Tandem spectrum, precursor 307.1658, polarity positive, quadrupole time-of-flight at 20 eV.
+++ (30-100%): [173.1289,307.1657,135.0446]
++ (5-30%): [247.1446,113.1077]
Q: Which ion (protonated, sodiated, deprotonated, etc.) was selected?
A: [M+H]+
Q: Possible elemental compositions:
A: C16H22N2O4 (+1.8 ppm), C9H19F5N6 (-2.0 ppm), C17H18N6 (-2.5 ppm), C9H19FN8O3 (+6.9 ppm); 25 CHNOPSFCl formulas within 10 ppm
Q: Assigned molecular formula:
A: C16H22N2O4
Q: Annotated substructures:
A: carboxylic acid; amide; phenol; tertiary amine; benzene ring; piperazine
Q: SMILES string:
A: Cc1ccc(C(=O)N2CCN(C(C)CC(=O)O)CC2)c(O)c1
Q: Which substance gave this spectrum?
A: 3-[4-(2-hydroxy-4-methylbenzoyl)piperazin-1-yl]butanoic acid
